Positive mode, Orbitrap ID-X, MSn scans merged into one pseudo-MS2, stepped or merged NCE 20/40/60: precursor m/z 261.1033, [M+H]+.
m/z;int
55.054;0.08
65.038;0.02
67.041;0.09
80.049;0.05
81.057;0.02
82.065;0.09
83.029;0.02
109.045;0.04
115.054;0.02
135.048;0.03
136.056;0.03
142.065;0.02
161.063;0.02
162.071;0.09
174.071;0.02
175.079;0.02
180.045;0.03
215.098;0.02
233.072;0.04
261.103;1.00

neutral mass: 260.0961
neutral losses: C2H4 (ethylene) to 233.072
formula: C14H13FN2O2
smiles: n1(-c2cc(C(=O)O)c(F)cc2C)cnc(C2CC2)c1
name: 5-(4-cyclopropyl-1H-imidazol-1-yl)-2-fluoro-4-methylbenzoic acid
